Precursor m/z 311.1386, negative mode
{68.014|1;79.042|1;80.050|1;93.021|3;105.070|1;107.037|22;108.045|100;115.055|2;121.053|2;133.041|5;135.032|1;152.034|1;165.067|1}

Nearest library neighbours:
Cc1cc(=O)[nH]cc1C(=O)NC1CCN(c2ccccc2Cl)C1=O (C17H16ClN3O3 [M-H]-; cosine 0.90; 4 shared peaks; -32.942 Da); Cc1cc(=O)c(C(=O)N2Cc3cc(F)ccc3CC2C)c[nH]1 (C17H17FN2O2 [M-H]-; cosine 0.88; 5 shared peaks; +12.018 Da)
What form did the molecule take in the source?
[M-H]-
Which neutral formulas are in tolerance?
C11H25N2O6P (+2.7 ppm), C18H20N2O3 (-4.9 ppm), C10H22ClFN6O2 (-5.8 ppm), C19H18F2N2 (+6.6 ppm), C11H22F2N4O2S (+8.7 ppm); 34 CHNOPSFCl formulas within 10 ppm
Proposed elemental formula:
C18H20N2O3
Peak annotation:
133.041 C7H5N2O-, 108.045 C6H6NO-, 107.037 C6H5NO-
Functional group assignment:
amide, benzene ring, pyridine, morpholine
Structure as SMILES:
Cc1cc(=O)c(C(=O)N2CCOC(c3ccccc3C)C2)c[nH]1
Which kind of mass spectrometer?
Bruker timsTOF Pro 2
Which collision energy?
60 eV
Collision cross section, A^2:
175.7
